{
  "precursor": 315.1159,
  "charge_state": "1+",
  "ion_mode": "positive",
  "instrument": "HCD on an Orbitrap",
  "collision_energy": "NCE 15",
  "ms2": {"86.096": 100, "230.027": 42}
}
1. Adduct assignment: [M+H]+
2. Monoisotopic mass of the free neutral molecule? 314.1089
3. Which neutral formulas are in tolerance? C17H18N2O2S (-0.9 ppm), C10H21ClFN4O2P (+3.7 ppm), C10H15FN8OS (+4.0 ppm); 25 CHNOPSFCl formulas within 5 ppm
4. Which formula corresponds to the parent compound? C17H18N2O2S
5. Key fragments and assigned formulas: 230.027 C12H8NO2S+, 86.096 C5H12N+
6. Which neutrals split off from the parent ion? C5H11N (piperidine) to 230.027
7. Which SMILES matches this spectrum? O=C(Nc1ccccc1C(=O)N1CCCCC1)c1cccs1
